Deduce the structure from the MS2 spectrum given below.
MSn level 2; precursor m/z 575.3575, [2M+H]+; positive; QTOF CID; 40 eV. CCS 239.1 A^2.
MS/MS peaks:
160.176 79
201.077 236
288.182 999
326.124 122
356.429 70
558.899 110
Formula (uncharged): C15H21N5O
Candidate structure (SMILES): CCN(Cc1ccc(C(=O)Nc2nnc[nH]2)cc1)C(C)C
